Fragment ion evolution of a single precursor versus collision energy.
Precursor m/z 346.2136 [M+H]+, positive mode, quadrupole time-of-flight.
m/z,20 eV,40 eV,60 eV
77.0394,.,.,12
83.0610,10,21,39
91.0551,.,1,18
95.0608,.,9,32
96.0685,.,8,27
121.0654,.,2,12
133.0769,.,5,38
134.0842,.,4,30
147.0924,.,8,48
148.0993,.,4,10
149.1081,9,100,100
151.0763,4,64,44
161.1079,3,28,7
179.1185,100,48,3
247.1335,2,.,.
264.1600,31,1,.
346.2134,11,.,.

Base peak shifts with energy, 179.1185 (C10H15N2O+) first, then 149.1081 (C9H13N2+) at the top of the ramp.
{"formula": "C19H27N3O3", "smiles": "COc1cc(CNC(c2nccn2C)C2CCOCC2)cc(OC)c1"}
